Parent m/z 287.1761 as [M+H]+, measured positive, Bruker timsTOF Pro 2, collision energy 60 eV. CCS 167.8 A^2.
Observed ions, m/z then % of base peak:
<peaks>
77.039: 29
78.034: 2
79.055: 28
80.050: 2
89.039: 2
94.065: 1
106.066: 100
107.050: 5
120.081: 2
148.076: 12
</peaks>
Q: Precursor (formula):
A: C17H23N2O2+
Q: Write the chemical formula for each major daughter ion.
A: 106.066 C7H8N+, 79.055 C6H7+, 77.039 C6H5+
Q: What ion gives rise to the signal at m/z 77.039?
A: C6H5+
Q: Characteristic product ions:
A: 77.039 = phenyl
Q: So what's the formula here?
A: C17H22N2O2
Q: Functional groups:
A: amide, tertiary amine, benzene ring, pyrrolidine
Q: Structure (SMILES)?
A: CC(=O)Nc1cccc(CN2CC3C4CCC(O4)C3C2)c1
